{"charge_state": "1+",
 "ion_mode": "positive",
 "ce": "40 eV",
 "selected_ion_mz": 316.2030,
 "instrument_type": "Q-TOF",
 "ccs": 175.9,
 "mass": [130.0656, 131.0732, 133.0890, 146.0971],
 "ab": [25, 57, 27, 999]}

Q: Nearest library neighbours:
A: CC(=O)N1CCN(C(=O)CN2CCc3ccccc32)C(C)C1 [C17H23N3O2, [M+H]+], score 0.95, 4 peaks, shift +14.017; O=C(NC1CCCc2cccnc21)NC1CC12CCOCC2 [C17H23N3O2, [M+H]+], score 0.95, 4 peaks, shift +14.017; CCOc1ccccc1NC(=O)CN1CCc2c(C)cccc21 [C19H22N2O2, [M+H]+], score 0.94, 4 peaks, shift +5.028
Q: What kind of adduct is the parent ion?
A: [M+H]+
Q: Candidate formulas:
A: C13H28F3N3S (+0.4 ppm), C11H25N9S (+1.1 ppm), C8H26FN9OS (-2.5 ppm), C18H25N3O2 (+3.3 ppm); 19 CHNOPSFCl formulas within 10 ppm
Q: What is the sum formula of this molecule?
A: C18H25N3O2
Q: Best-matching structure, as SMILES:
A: CC(=O)NC1CCCN(C(=O)CN2CCc3cccc(C)c32)C1
